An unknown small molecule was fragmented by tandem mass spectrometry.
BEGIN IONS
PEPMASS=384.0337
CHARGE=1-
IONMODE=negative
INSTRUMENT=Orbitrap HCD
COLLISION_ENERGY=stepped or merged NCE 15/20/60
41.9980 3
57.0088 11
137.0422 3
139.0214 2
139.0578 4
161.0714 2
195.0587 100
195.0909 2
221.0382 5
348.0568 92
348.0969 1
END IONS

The [M+Cl]- assignment implies a neutral mass of 384.0337 - 34.9694 = 349.0643 Da.
Mass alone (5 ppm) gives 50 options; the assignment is C16H16ClN3O2S, error -2.5 ppm, RDBE 10.
Fragment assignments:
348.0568 C16H15ClN3O2S-, loss of hydrogen chloride (ClH)
139.0578 C8H11S-, loss of C8H5Cl2N3O2
57.0088 CHN2O-, loss of C15H15Cl2NOS
41.9980 CNO-, loss of C15H16Cl2N2OS; cyanate
Fragment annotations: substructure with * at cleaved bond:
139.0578 *c1csc2c1CCCC2
Solution: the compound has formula C16H16ClN3O2S and SMILES O=C(NNC(=O)c1csc2c1CCCC2)Nc1cccc(Cl)c1.
